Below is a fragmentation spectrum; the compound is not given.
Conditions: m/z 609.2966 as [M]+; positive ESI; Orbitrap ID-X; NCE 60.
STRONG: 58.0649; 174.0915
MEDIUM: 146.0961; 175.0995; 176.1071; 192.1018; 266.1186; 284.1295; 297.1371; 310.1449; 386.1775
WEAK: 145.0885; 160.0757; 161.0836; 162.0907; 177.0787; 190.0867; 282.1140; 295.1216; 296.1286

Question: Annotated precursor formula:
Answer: C37H41N2O6+
Question: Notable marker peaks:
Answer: 58.0649 = dimethyliminium
Question: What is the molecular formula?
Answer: C37H41N2O6+
Question: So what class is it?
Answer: Organooxygen compounds / Ethers
Question: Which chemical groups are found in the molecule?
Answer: phenol; methoxy; tertiary amine; quaternary ammonium; benzene ring
Question: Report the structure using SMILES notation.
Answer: COc1cc2c3cc1Oc1cc(ccc1O)CC1c4c(cc(OC)c(O)c4Oc4ccc(cc4)CC3N(C)CC2)CC[N+]1(C)C
Question: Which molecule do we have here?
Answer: tubocurarine chloride
